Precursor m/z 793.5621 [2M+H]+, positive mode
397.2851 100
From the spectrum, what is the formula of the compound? C25H36N2O2. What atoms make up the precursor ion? C50H73N4O4+. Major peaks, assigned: 397.2851 C25H37N2O2+. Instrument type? Bruker timsTOF Pro 2. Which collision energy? 20 eV. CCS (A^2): 289.4.
